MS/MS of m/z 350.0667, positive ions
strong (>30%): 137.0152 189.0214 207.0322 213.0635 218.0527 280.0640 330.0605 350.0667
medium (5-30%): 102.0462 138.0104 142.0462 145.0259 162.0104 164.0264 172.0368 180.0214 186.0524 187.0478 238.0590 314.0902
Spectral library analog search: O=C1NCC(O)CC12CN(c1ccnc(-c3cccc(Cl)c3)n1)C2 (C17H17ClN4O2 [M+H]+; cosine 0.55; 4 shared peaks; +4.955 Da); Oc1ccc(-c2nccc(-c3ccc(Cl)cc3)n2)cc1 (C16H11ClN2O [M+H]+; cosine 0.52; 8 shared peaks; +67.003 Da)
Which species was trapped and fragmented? [M+H]+
What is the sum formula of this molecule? C17H11ClF3N3
Peak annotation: 330.0605 C17H11ClF2N3+; 280.0640 C16H11ClN3+; 238.0590 C11H7F3N3+; 218.0527 C11H6F2N3+; 189.0214 C10H6ClN2+
Annotated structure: FC(F)(F)c1ccc(Nc2nccc(-c3cccc(Cl)c3)n2)cc1
Instrument: Orbitrap ID-X
CE: 60% (normalized)
